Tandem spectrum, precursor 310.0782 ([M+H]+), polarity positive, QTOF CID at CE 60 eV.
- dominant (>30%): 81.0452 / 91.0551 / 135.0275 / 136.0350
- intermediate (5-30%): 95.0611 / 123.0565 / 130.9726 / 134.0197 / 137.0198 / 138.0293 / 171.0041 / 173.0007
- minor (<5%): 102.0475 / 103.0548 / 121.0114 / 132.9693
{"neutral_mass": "309.0703", "precursor_ion": "C14H17ClN3OS+", "fragments": "171.0041 C8H8ClS+; 136.0350 C8H8S+; 135.0275 C8H7S+; 95.0611 C5H7N2+; 81.0452 C4H5N2+", "formula": "C14H16ClN3OS", "rdbe": "8", "groups": "amide, thiophene, imidazole, aryl chloride", "smiles": "O=C(CCc1c[nH]cn1)NC1CCCc2sc(Cl)cc21"}
